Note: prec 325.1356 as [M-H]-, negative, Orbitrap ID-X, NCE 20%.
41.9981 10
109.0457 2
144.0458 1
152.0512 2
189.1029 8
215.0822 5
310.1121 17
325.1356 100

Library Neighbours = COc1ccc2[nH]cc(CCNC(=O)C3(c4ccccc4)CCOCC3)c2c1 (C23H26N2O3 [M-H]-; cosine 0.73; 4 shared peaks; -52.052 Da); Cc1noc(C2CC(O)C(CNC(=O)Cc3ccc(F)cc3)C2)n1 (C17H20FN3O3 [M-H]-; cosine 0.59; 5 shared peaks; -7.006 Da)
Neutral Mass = 326.1431
Candidate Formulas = C11H20F6N2O2 (-0.1 ppm), C19H19FN2O2 (-0.6 ppm), C14H20ClFN6 (+2.1 ppm), C15H28Cl2O3 (+4.1 ppm); 23 CHNOPSFCl formulas within 5 ppm
Formula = C19H19FN2O2
Fragments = 310.1121 C18H15FN2O2-, 189.1029 C11H13N2O-, 41.9981 CNO-
Neutral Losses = CH3 (a methyl radical) to 310.1121
Diagnostic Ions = 41.9981 = cyanate
Groups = amide; methoxy; benzene ring; indole; aryl fluoride
Smiles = c1cc(CC(=O)NCCc2c[nH]c3ccc(OC)cc23)ccc1F
